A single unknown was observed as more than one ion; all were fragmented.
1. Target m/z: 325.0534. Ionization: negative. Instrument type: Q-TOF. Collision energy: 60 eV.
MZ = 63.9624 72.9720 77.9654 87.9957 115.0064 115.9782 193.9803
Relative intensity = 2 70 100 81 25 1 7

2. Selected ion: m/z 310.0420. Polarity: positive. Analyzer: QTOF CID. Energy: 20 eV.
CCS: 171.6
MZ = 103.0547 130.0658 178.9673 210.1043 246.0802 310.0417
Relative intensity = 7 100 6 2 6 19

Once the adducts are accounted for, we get 326.0607 from 325.0534 as [M-H]-, 326.0613 from 310.0420 as [M+H-NH3]+.
FORMULA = C13H15ClN4O2S
FRAGMENTS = from the [M-H]- precursor, 193.9803 C4H5ClN3O2S-; 115.0064 C4H4ClN2-; 77.9654 NO2S-
SMILES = Cn1ncc(Cl)c1S(=O)(=O)NC1Cc2ccccc2C1N
